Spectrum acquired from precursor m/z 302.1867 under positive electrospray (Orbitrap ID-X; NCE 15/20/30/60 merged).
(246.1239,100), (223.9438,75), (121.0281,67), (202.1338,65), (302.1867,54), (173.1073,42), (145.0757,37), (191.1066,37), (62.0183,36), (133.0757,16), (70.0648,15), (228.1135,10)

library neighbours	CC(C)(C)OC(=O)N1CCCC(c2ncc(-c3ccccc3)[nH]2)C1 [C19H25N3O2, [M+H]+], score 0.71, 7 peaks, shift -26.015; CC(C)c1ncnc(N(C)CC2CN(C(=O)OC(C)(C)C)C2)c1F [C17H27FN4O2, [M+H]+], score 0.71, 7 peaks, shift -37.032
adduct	[M+H]+
formula	C17H23N3O2
rdbe	8
groups	carbamate; benzene ring; piperidine; imidazole
smiles	CC(C)(C)OC(=O)N1CCCC(c2nc3ccccc3[nH]2)C1
